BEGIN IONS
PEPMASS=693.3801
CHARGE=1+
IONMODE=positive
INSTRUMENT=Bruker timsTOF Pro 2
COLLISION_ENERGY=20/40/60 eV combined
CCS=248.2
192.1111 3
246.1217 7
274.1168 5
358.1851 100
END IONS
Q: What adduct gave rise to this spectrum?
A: [2M+Na]+
Q: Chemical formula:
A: C16H25N5O3
Q: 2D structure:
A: CC(C)c1noc(CCC(=O)N2CCCC(N3CCNC3=O)C2)n1
